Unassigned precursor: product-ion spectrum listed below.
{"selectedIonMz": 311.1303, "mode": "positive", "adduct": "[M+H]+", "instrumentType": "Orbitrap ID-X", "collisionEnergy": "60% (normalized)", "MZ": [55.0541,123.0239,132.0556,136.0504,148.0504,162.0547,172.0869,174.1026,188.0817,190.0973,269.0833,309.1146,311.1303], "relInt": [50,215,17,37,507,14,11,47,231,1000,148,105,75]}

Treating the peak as [M+H]+ leaves a neutral of 311.1303 - 1.0073 = 310.1230 Da.
Accurate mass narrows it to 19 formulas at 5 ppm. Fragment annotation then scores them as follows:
C17H15FN4O +0.1 ppm, 99%
C9H17ClF2N8 -0.8 ppm, 25%
C9H19FN6O3S +2.2 ppm, 61%
C14H16F2N4O2 -3.6 ppm, 89%
With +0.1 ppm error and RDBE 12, C17H15FN4O fits the fragments better than the alternatives.
The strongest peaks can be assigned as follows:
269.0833 C14H10FN4O+, loss of C3H6
148.0504 C7H6N3O+, loss of C10H10FN
55.0541 C4H7+, loss of C13H9FN4O
Portions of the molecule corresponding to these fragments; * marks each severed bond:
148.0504 *c1cc(-c2noc(*)n2)ccn1
55.0541 *CCCC*
The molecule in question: 4-[5-(2-FLUOROPHENYL)-1,2,4-OXADIAZOL-3-YL]-2-(PYRROLIDIN-1-YL)PYRIDINE (C17H15FN4O), SMILES Fc1ccccc1-c1nc(-c2ccnc(N3CCCC3)c2)no1.
